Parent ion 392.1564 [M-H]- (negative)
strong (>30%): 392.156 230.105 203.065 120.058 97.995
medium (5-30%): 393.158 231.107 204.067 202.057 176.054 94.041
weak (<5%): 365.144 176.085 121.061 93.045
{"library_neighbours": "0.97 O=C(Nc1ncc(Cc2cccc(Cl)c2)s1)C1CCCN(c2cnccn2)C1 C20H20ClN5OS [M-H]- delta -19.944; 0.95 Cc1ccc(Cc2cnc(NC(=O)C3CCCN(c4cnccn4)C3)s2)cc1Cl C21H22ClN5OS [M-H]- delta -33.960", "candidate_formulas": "C26H20FN3 (-1.1 ppm), C10H28FN7O4S2 (+2.2 ppm), C21H23N5OS (+3.4 ppm); 102 CHNOPSFCl formulas within 10 ppm", "formula": "C21H23N5OS", "fragments": "203.065 C11H11N2S-; 202.057 C11H10N2S-; 176.054 C10H10NS-; 120.058 C6H6N3-; 97.995 C3H2N2S-; 94.041 C4H4N3-", "smiles": "Cc1ccccc1Cc1cnc(NC(=O)C2CCCN(c3cnccn3)C2)s1", "instrument": "Bruker timsTOF Pro 2", "collision_energy": "40 eV", "ccs": "207.7"}
